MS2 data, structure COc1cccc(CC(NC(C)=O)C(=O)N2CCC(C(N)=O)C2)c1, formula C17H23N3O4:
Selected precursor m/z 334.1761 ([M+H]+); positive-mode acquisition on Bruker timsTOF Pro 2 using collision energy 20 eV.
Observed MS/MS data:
strong (>30%): 115.089 [C5H11N2O+]
medium (5-30%): 178.083 165.094 [C10H13O2+] 151.095 150.091 98.063 [C5H8NO+] 86.061 [C4H8NO+]
weak (<5%): 192.101 179.087 178.085
CCS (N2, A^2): 177.5
